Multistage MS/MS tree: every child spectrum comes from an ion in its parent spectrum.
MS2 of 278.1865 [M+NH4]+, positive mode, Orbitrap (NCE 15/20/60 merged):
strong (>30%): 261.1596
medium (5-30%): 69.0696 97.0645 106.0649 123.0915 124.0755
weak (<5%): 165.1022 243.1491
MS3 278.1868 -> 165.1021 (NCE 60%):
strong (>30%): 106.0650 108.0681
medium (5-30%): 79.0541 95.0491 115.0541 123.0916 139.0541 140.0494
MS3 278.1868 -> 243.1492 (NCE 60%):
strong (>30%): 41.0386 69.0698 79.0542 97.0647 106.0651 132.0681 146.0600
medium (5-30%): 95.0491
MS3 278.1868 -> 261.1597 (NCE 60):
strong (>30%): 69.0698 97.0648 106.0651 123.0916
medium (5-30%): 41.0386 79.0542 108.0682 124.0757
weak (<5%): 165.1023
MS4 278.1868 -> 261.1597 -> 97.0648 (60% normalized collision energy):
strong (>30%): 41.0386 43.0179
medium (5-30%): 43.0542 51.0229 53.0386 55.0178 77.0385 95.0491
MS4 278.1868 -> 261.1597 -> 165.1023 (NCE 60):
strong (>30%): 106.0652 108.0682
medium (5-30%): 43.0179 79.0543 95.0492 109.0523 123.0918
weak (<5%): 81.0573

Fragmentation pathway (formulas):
C15H24N3O2+ -(C6H11NO)-> C9H13N2O+
C15H24N3O2+ -(H5NO)-> C15H19N2O+
C15H24N3O2+ -(H3N)-> C15H21N2O2+ -(C9H12N2O)-> C6H9O+
C15H24N3O2+ -(H3N)-> C15H21N2O2+ -(C6H8O)-> C9H13N2O+
Molecular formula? C15H20N2O2. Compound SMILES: CC(=O)Nc1cccc(NC(=O)C2CC2(C)C)c1C.
